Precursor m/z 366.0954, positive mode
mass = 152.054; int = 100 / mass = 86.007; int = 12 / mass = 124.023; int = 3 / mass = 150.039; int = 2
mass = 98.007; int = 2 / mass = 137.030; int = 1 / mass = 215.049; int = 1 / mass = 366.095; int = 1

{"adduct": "[M+H]+", "candidate_formulas": "C14H16N5O5P (-2.1 ppm), C8H15F4N7O3S (-3.3 ppm), C16H19N3O3S2 (+3.7 ppm), C20H15NO6 (-5.0 ppm), C13H23ClF3NOS2 (+5.4 ppm); 118 CHNOPSFCl formulas within 10 ppm", "formula": "C16H19N3O3S2", "smiles": "CNC(=O)c1ccc(S(=O)(=O)NC2(c3nccs3)CCCC2)cc1", "instrument": "Bruker timsTOF Pro 2", "collision_energy": "stepped 20/40/60 eV", "ccs": "185.4"}
